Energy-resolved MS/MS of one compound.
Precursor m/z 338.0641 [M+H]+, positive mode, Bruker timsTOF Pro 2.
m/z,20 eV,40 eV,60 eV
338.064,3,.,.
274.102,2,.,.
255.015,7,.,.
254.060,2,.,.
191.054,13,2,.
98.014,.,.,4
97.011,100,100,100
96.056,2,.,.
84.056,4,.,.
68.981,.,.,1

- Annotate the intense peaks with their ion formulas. 97.011 C5H5S+
- What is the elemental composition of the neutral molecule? C14H15N3O3S2
- Chemical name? 2,5-dimethyl-N-{1-[(thiophen-3-yl)methyl]-1H-pyrazol-5-yl}furan-3-sulfonamide
- Suggested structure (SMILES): Cc1cc(S(=O)(=O)Nc2ccnn2Cc2ccsc2)c(C)o1
